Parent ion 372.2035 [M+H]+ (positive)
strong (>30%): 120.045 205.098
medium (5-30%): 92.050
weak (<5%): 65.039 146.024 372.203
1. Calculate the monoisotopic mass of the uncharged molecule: 371.1957
2. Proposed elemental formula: C19H25N5O3
3. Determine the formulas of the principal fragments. 205.098 C11H13N2O2+; 146.024 C8H4NO2+; 120.045 C7H6NO+; 92.050 C6H6N+
4. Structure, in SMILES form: Cc1noc(C2CCN(C(=O)c3ccc(NC(=O)NC(C)C)cc3)CC2)n1
5. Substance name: 1-{4-[4-(3-methyl-1,2,4-oxadiazol-5-yl)piperidine-1-carbonyl]phenyl}-3-(propan-2-yl)urea
6. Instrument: Bruker timsTOF Pro 2
7. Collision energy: 20/40/60 eV combined
8. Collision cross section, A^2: 204.7
